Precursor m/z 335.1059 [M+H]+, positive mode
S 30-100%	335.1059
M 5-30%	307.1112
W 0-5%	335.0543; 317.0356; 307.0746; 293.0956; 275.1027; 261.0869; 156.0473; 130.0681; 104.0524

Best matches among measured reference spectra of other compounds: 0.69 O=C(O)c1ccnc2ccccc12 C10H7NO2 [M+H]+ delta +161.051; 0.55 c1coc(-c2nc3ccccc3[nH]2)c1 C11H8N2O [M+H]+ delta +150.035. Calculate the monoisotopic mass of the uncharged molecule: 334.0987. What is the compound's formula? C16H18N2O4S. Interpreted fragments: 307.1112 C15H19N2O3S+; 307.0746 C14H15N2O4S+; 130.0681 C6H12NS+. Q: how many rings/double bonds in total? 9. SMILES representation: COC(=O)c1ccc(N2C(=O)CC(N3CCSCC3)C2=O)cc1. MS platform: Orbitrap ID-X. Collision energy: 20% (normalized).
